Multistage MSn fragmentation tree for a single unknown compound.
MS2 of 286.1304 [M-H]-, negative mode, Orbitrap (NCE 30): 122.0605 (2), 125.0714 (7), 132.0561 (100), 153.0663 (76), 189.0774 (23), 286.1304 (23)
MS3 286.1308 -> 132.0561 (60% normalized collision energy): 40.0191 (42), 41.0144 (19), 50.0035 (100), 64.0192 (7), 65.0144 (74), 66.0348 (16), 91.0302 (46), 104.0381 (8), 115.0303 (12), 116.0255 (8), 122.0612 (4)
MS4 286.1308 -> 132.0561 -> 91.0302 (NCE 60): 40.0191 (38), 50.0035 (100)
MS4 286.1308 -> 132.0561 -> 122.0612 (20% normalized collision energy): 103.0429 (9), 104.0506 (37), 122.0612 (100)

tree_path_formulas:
C14H16N5O2- -(C7H10N2O2)-> C7H6N3- -(C2H3N)-> C5H3N2-
Q: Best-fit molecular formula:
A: C14H17N5O2
Q: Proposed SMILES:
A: O=C(CNC(=O)C1CCCN1)Nc1ccc2cn[nH]c2c1
